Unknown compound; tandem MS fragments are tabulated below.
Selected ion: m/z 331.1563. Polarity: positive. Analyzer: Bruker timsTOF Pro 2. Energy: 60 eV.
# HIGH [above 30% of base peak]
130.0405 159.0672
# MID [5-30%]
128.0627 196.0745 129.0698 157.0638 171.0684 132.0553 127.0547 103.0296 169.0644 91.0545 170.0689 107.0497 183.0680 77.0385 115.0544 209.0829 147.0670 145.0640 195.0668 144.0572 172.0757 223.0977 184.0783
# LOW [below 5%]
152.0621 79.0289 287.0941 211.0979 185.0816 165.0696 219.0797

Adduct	[M+H]+
Formula	C20H18N4O
Groups	aniline nitrogen; benzene ring; pyridine; piperidine
Smiles	C1=CC2(CCCN(c3ccc4nccnc4n3)C2)Oc2ccccc21
